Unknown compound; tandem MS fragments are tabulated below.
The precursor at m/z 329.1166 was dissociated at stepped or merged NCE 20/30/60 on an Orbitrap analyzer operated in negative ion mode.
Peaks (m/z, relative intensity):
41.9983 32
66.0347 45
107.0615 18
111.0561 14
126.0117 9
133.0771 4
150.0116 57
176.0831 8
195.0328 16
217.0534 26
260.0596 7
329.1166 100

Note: [M-H]- assumed; M = 329.1166 + 1.0073 = 330.1239 Da.
Taking C17H19ClN4O from the 34 candidates at 5 ppm (-2.6 ppm error, RDBE 10).
Interpretation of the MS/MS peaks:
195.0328 C9H8ClN2O-, loss of C8H10N2
150.0116 C8H5ClN-, loss of C9H13N3O
126.0117 C6H5ClN-, loss of C11H13N3O
111.0561 C5H7N2O-, loss of C12H11ClN2
107.0615 C6H7N2-, loss of C11H11ClN2O
66.0347 C4H4N-, loss of C13H14ClN3O
41.9983 CNO-, loss of C16H18ClN3; cyanate
Parts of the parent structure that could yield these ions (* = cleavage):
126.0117 *N(*)c1ccc(Cl)cc1
111.0561 *C(=O)N1CCN(*)CC1
107.0615 *c1cc(C2CC2)[nH]n1
Confirmed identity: 1-(4-CHLOROPHENYL)-4-(3-CYCLOPROPYL-1H-PYRAZOLE-5-CARBONYL)PIPERAZINE, C17H19ClN4O, C1CN(c2ccc(Cl)cc2)CCN1C(=O)c1cc(C2CC2)[nH]n1
